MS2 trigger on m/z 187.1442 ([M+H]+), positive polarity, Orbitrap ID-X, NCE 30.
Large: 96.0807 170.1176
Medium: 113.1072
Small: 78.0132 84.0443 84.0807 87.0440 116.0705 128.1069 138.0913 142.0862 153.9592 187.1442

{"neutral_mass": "186.1368", "precursor_ion": "C9H19N2O2+", "fragments": "170.1176 C9H16NO2+; 113.1072 C6H13N2+; 96.0807 C6H10N+", "neutral_losses": "H3N (ammonia) to 170.1176, C3H6O2 (C3H6O2 (methyl acetate or propionic acid)) to 113.1072", "formula": "C9H18N2O2", "rdbe": "2", "groups": "ester, methoxy, primary amine, tertiary amine, piperidine", "smiles": "C(=O)(CCN1CCCC(N)C1)OC"}
